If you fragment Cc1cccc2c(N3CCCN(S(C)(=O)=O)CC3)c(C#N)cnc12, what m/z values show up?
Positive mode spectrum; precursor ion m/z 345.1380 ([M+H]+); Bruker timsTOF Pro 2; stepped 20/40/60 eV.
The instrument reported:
strong (>30%): 196.087 [C12H10N3+] 345.139 [C17H21N4O2S+]
medium (5-30%): 181.064 182.076 183.090 184.089 [C11H10N3+] 195.086 208.087 [C13H10N3+] 210.103 [C13H12N3+]
weak (<5%): 224.118 [C14H14N3+] 239.130 [C14H15N4+] 265.145 [C16H17N4+]
Collision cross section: 173.1
